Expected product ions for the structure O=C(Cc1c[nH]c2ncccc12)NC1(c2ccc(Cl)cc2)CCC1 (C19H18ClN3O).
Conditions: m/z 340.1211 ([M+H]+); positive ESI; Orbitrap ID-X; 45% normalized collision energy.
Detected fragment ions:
132.0682 (int. 100) <C8H8N2+>; 159.0553 (int. 41) <C9H7N2O+>; 131.0604 (int. 39) <C8H7N2+>; 312.0902 (int. 34) <C17H15ClN3O+>; 176.0820 (int. 10) <C9H10N3O+>; 154.0419 (int. 5) <C8H9ClN+>
